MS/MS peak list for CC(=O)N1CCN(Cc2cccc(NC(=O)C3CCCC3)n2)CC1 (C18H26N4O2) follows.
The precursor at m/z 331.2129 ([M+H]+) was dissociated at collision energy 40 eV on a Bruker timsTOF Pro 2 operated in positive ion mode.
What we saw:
strong (>30%): 193.146 [C10H17N4+] 235.156 [C12H19N4O+] 107.061 [C6H7N2+] 289.203 [C16H25N4O+] 150.103 [C8H12N3+]
medium (5-30%): 112.076 [C6H10NO+] 109.076 [C6H9N2+] 69.070 [C5H9+]
Collision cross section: 183.8
